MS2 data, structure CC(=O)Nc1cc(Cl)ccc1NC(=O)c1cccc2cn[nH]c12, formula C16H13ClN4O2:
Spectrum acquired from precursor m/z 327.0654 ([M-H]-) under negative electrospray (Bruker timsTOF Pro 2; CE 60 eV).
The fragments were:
high (30-100%): m/z 231.068 [C14H7N4-], 267.044 [C14H8ClN4-]
mid (5-30%): m/z 117.046 [C7H5N2-]
low (0-5%): m/z 129.044 [C8H5N2-], 129.047, 131.024 [C7H3N2O-]
CCS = 170.0
